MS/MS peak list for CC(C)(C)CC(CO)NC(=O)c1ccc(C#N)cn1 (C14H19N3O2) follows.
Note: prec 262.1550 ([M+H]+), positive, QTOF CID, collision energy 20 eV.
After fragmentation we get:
97.1016 29
103.0292 8
114.1280 32
130.0405 13
131.0244 29
148.0508 61
149.0349 2
160.0509 10
170.0717 4
188.0824 28
226.1354 4
244.1449 100
262.1556 13
